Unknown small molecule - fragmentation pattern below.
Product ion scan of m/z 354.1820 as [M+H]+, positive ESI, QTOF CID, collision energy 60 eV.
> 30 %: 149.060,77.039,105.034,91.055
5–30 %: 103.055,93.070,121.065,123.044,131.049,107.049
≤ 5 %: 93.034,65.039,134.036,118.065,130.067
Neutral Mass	353.1739
Precursor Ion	C20H24N3O3+
Fragments	149.060 C9H9O2+, 105.034 C7H5O+, 77.039 C6H5+
Diagnostic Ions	91.055 = benzyl/tropylium, 77.039 = phenyl
Formula	C20H23N3O3
Rdbe	11
Groups	lactam; secondary amine; benzene ring; pyridine
Smiles	CN1C(=O)CC(CNCc2cccc3c2OCCO3)C1c1ccncc1
